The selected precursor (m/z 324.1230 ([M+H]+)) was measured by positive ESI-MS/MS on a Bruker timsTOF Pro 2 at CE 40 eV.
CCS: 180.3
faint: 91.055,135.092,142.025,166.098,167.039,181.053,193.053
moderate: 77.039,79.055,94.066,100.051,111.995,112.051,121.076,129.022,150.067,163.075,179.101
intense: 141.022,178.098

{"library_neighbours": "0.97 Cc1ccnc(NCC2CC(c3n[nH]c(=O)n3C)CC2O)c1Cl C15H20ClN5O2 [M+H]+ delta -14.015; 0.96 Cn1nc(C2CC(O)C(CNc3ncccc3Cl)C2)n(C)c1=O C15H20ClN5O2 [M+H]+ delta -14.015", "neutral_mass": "323.1149", "formula": "C14H18ClN5O2", "smiles": "Cn1c(C2CC(O)C(CNc3ccc(Cl)cn3)C2)n[nH]c1=O"}
